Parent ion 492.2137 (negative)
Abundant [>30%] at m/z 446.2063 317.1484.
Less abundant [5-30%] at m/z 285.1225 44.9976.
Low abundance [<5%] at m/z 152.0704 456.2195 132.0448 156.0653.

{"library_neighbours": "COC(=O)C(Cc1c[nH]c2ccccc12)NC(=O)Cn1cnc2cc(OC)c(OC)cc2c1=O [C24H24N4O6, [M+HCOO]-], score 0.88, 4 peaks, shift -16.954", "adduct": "[M+HCOO]-", "formula": "C26H29N3O4", "fragments": "446.2063 C26H28N3O4-; 44.9976 CHO2-", "neutral_losses": "CH2O2 (formic acid from the adduct) to 446.2063", "class": "Carboxylic acids and derivatives", "name": "EiM08-03966", "smiles": "COC(=O)C(Cc1c[nH]c2ccccc12)NC(=O)C(CC(C)C)N1Cc2ccccc2C1=O", "instrument": "Orbitrap ID-X", "collision_energy": "NCE 15"}
